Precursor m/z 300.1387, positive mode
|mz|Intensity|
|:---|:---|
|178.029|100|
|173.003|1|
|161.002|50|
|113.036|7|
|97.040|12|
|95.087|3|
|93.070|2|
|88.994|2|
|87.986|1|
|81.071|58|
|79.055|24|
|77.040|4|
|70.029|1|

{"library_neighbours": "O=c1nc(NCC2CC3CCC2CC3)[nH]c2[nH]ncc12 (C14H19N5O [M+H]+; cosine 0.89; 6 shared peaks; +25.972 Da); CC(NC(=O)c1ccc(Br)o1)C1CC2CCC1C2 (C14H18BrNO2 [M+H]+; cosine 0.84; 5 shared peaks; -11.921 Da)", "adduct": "[M+H]+", "formula": "C13H21N3O3S", "precursor_ion": "C13H22N3O3S+", "fragments": "161.002 C4H5N2O3S+, 97.040 C4H5N2O+, 81.071 C6H9+, 79.055 C6H7+, 77.040 C6H5+", "groups": "sulfonamide", "smiles": "Cc1onc(N)c1S(=O)(=O)NC(C1CCC1)C1CCC1", "instrument": "Bruker timsTOF Pro 2", "collision_energy": "40 eV", "ccs": "169.8"}
